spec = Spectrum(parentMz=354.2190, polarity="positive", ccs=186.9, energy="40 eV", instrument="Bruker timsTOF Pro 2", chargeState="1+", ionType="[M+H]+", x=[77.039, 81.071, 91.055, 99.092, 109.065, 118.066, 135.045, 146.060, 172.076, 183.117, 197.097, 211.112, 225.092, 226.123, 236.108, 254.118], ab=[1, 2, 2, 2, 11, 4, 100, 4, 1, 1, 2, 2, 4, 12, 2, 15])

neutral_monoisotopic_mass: 353.2103. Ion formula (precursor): C21H28N3O2+. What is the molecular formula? C21H27N3O2. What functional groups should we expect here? amide; tertiary amine; benzene ring; piperazine; furan. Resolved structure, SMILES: CN1CCN(Cc2ccc(CNC(=O)c3occ4c3CCC4)cc2)CC1.
